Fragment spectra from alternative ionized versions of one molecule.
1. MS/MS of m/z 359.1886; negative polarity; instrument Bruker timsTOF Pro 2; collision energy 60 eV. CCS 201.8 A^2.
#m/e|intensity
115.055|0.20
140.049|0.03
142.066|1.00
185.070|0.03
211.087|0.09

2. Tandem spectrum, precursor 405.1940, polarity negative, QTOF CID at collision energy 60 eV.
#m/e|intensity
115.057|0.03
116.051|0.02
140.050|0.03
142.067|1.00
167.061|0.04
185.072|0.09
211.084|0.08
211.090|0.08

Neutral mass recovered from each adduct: 360.1959 from 359.1886 as [M-H]-, 360.1958 from 405.1940 as [M+HCOO]-.
Question: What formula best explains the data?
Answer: C22H24N4O
Question: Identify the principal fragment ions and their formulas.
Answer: from the [M+HCOO]- precursor, 211.090 C13H11N2O-, 142.067 C10H8N-
Question: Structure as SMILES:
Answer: c1cc(CN2CCC(NC(=O)c3ccc(-c4ccccc4)[nH]3)CC2)ccn1
